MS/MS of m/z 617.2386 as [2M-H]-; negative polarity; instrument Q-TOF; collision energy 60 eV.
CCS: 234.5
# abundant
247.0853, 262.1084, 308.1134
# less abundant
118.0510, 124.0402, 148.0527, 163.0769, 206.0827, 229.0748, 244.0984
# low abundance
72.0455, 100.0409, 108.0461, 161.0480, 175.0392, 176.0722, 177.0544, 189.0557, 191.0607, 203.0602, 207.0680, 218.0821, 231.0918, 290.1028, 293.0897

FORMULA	C15H19NO6
RDBE	7
SMILES	COc1ccc2c(c1)CC(C(=O)NCC(C)(O)C(=O)O)CO2
NAME	2-hydroxy-3-[(6-methoxy-3,4-dihydro-2H-1-benzopyran-3-yl)formamido]-2-methylpropanoic acid
